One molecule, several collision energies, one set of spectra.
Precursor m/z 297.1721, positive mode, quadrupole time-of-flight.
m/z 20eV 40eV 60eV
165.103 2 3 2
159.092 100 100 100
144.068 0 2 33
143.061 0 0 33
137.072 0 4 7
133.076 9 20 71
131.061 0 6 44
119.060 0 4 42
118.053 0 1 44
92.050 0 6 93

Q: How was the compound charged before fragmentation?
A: [M+H]+
Q: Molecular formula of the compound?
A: C17H20N4O
Q: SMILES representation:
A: CCOc1ccc(NC(C)c2nc3ccccc3n2C)cn1
